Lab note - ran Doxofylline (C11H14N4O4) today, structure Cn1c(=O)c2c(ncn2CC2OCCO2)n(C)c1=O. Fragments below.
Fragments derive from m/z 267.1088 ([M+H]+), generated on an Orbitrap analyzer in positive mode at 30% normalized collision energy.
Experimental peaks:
Peak m/z;Height
43.018;23
87.044;59
124.051;5
181.072;100
184.072;3
223.083;4
267.109;30
